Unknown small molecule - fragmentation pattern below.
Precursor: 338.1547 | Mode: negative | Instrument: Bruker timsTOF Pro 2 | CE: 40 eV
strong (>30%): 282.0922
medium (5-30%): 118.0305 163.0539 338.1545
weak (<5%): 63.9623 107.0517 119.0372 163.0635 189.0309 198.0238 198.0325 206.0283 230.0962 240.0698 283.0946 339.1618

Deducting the [M-H]- adduct from the precursor gives 338.1547 + 1.0073 = 339.1620 Da.
Elemental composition C16H25N3O3S (+0.9 ppm, RDBE 6), picked from 40 formulas within 10 ppm.
Key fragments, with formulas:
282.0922 C12H16N3O3S-, loss of C4H8
206.0283 C10H8NO2S-, loss of C6H16N2O
163.0539 C5H11N2O2S-, loss of C11H13NO
107.0517 C7H7O-, loss of C9H17N3O2S
Putative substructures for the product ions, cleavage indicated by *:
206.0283 *c1ccc(C(NS(*)(=O)=O)C2CC2)cc1
163.0539 *S(=O)(=O)N1CCN(C)CC1
107.0517 *c1ccc(OC)cc1
The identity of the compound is COc1ccc(C(NS(=O)(=O)N2CCN(C)CC2)C2CC2)cc1, formula C16H25N3O3S.
